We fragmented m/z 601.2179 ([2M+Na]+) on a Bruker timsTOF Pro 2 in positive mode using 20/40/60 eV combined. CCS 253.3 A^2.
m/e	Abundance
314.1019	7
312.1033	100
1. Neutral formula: C16H19NO2S
2. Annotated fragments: 312.1033 C16H19NNaO2S+
